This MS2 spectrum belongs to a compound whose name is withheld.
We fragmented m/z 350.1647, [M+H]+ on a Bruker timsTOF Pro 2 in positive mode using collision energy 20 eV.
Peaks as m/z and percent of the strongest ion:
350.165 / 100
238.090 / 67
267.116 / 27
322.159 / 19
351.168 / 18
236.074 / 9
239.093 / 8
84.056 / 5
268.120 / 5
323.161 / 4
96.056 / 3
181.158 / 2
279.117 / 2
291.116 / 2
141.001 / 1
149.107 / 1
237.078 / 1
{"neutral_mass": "349.1572", "precursor_ion": "C16H24N5O2S+", "fragments": "267.116 C13H19N2O2S+, 238.090 C12H16NO2S+, 236.074 C12H14NO2S+", "formula": "C16H23N5O2S", "rdbe": "8", "groups": "secondary amine; sulfonamide; benzene ring; piperidine", "smiles": "Cn1nncc1CNCC1CCN(S(=O)(=O)c2ccccc2)CC1", "name": "{[1-(benzenesulfonyl)piperidin-4-yl]methyl}[(1-methyl-1H-1,2,3-triazol-5-yl)methyl]amine"}
